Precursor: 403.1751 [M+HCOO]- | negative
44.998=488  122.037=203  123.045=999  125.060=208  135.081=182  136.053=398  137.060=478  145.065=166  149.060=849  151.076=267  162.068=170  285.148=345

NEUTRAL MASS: 358.1780
FORMULA: C21H26O5
FRAGMENTS: 285.148 C18H21O3-, 149.060 C9H9O2-, 137.060 C8H9O2-, 136.053 C8H8O2-, 123.045 C7H7O2-
NAME: prednisone
SMILES: CC12C=CC(=O)C=C1CCC1C2C(=O)CC2(C)C1CCC2(O)C(=O)CO
INSTRUMENT: Orbitrap ID-X
COLLISION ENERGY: NCE 60
